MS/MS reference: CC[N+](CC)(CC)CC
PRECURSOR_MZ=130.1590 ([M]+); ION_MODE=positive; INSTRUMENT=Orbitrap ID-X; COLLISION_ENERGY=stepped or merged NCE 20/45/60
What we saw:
HIGH (>30%): 86.0963 130.1591 | MID (5-30%): 58.0650 100.1120
